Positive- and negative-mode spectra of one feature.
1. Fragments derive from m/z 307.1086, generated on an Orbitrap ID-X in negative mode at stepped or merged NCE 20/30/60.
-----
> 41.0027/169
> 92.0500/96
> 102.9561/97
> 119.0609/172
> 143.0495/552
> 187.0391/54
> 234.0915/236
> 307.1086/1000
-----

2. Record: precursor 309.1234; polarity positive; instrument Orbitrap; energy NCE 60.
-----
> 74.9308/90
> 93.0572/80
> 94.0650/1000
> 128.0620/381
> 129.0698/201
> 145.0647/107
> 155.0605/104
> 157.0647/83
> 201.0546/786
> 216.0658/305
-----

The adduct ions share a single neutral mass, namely 308.1159 from 307.1086 as [M-H]-, 308.1161 from 309.1234 as [M+H]+.
formula: C18H16N2O3
fragments: from the [M+H]+ precursor, 216.0658 C12H10NO3+, 201.0546 C12H9O3+, 129.0698 C10H9+, 128.0620 C10H8+, 94.0650 C6H8N+
smiles: O=C(O)c1cccc(-c2ccc(CNCc3cccnc3)o2)c1
